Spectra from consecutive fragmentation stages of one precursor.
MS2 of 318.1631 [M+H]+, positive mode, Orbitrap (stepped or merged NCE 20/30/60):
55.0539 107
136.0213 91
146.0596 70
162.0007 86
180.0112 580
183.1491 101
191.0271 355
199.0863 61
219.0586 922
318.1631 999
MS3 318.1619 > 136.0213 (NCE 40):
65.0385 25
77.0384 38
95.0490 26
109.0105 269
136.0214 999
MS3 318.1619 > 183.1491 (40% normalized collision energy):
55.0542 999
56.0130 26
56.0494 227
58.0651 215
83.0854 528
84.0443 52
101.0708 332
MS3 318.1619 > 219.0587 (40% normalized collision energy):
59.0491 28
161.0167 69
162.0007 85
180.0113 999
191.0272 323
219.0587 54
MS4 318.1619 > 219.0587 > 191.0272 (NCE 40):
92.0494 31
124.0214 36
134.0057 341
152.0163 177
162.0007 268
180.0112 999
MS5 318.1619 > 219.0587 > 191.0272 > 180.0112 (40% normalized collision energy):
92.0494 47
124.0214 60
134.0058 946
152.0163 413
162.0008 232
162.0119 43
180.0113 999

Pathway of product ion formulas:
C17H24N3OS+ -(C10H18N2O)-> C7H6NS+
C17H24N3OS+ -(C7H5NS)-> C10H19N2O+
C17H24N3OS+ -(C6H13N)-> C11H11N2OS+ -(C2H4)-> C9H7N2OS+
Question: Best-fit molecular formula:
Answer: C17H23N3OS
Question: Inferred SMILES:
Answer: C(CNC(=O)c1nc2ccccc2s1)CNC1CCCCC1
Question: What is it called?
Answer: N-[3-(cyclohexylamino)propyl]-1,3-benzothiazole-2-carboxamide
